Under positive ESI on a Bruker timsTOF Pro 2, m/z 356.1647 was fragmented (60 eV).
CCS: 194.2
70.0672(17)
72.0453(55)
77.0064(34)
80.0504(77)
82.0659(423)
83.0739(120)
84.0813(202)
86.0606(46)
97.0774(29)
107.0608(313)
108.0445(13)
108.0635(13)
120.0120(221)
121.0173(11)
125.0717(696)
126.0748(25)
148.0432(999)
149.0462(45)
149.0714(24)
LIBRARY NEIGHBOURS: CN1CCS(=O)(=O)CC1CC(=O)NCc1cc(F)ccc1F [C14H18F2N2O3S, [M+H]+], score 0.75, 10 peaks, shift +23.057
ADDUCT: [M+H]+
NEUTRAL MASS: 355.1566
FORMULA: C16H25N3O4S
PRECURSOR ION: C16H26N3O4S+
SMILES: Cc1cnc(OC(C)C)c(NC(=O)CC2CS(=O)(=O)CCN2C)c1
